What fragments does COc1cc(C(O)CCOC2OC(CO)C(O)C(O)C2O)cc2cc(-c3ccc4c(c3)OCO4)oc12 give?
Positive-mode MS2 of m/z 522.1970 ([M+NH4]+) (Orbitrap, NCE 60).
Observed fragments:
peakList = [(149.024, 63), (223.112, 95, "C16H15O+"), (249.091, 31, "C17H13O2+"), (251.107, 100, "C17H15O2+"), (268.073, 35, "C16H12O4+"), (279.102, 55, "C18H15O3+"), (281.081, 93, "C17H13O4+"), (281.118, 99, "C18H17O3+")]
